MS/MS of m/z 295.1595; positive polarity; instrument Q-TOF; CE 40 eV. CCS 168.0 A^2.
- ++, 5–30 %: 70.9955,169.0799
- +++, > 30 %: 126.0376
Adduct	[M+H]+
Formula	C14H22N4OS
Fragments	169.0799 C8H13N2S+; 126.0376 C6H8NS+
Smiles	CCc1nc(CNC(C)c2nc(C(C)(C)C)no2)cs1
